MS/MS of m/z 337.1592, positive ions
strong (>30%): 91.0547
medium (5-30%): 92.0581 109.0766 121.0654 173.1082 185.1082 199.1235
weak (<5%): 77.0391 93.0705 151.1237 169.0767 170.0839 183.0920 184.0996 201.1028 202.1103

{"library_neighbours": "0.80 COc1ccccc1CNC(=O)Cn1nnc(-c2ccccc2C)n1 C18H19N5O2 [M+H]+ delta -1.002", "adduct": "[M+H]+", "formula": "C17H24N2O3S", "smiles": "CCCCn1c(S(=O)(=O)Cc2ccccc2OC)nc(C)c1C", "instrument": "Bruker timsTOF Pro 2", "collision_energy": "60 eV", "ccs": "171.8"}
